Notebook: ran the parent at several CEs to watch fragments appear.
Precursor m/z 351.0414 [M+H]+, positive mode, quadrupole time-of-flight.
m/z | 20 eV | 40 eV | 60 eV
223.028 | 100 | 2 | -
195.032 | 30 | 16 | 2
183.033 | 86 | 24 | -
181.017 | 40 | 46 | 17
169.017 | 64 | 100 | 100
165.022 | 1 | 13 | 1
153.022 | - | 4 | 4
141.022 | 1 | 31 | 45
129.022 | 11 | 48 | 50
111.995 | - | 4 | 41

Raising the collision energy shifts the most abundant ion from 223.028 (C10H8ClN2O2+) to 169.017 (C7H6ClN2O+).
formula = C15H12Cl2N4O2
smiles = O=C(Nc1ncccc1Cl)C1CC1C(=O)Nc1ncccc1Cl
